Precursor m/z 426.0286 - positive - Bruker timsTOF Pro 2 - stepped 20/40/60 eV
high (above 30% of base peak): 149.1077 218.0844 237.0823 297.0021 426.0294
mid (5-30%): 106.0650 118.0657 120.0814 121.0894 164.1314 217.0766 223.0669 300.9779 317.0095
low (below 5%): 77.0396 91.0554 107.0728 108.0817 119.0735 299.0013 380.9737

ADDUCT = [M+H]+
NEUTRAL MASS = 425.0209
PRECURSOR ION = C17H18BrFN3O2S+
FRAGMENTS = 149.1077 C9H13N2+; 118.0657 C8H8N+; 106.0650 C7H8N+
FORMULA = C17H17BrFN3O2S
RDBE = 10
GROUPS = tertiary amine, aniline nitrogen, nitrile, sulfonamide, benzene ring, aryl fluoride, aryl bromide
SMILES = Cc1ccc(NS(=O)(=O)c2cc(Br)c(C#N)cc2F)c(CN(C)C)c1
